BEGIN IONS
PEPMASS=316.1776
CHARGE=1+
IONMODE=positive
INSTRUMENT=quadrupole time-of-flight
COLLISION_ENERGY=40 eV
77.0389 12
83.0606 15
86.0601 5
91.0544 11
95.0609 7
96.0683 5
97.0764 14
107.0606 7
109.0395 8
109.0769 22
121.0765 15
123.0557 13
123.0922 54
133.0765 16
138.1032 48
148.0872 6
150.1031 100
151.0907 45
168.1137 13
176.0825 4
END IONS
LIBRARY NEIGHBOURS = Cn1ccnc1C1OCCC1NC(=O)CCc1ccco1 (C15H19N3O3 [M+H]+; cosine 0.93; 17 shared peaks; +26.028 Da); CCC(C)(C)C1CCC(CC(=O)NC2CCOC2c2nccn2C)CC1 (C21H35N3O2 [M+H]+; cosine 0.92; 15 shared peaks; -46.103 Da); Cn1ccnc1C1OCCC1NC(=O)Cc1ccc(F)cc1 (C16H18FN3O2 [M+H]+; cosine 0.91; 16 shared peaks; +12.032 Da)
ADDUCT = [M+H]+
CANDIDATE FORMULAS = C16H21N5O2 (+2.5 ppm), C12H26FNO7 (+3.2 ppm), C15H25NO6 (+6.8 ppm); 23 CHNOPSFCl formulas within 10 ppm
FORMULA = C16H21N5O2
RDBE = 9
GROUPS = amide; imidazole; alkyne
SMILES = C1(CCC#C)(CCC(=O)NC2CCOC2c2nccn2C)N=N1
